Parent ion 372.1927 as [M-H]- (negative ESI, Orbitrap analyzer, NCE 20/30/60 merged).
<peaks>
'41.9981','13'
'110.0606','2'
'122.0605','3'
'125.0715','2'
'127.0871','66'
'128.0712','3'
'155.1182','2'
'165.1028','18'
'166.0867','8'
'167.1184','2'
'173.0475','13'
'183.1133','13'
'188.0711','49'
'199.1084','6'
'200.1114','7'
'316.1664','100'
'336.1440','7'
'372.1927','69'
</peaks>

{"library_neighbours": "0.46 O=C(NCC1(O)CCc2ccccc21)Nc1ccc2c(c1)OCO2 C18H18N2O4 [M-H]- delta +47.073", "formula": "C20H27N3O4", "diagnostic_ions": "41.9981 = cyanate", "groups": "amide; lactam; methoxy; benzene ring; piperidine", "smiles": "CCC(=O)N1CCCCC1C(=O)NC1CC(=O)N(c2cccc(OC)c2)C1"}
